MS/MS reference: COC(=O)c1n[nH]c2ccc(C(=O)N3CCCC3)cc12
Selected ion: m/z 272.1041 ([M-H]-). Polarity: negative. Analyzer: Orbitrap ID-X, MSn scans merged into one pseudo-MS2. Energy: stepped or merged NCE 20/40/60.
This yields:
small [≤ 5 %] at m/z 214.098 142.017 115.030.
medium [5–30 %] at m/z 212.083 174.043 114.022.
large [> 30 %] at m/z 272.104.
